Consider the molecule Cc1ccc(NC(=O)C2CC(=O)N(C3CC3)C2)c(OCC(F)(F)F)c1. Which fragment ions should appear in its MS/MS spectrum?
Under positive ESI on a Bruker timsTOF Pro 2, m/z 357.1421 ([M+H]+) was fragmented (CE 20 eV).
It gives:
357.143[100]
288.085[49]
70.065[26]
328.115[22]
206.079[16]
300.085[10]
152.071[5]
124.076[5]
300.121[3]
